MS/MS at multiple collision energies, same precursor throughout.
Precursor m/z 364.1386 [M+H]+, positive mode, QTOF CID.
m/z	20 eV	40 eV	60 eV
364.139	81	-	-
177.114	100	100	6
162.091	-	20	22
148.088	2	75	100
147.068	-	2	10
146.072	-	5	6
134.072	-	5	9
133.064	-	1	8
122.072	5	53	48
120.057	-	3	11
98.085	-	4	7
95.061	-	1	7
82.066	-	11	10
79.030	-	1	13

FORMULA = C17H16F3N5O
SMILES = FC(F)(F)c1ccc2oc(CN3CCN(c4cnccn4)CC3)nc2c1
